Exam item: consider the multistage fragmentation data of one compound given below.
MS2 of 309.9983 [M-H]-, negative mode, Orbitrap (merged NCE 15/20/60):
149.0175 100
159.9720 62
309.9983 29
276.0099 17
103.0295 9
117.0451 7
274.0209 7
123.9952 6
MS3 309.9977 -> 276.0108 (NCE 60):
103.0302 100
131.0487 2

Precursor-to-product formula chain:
C13H10Cl2N3S- -(H2S)-> C13H8Cl2N3-
Formula	C13H11Cl2N3S
Smiles	S=C(NCc1ccncc1)Nc1ccc(Cl)cc1Cl
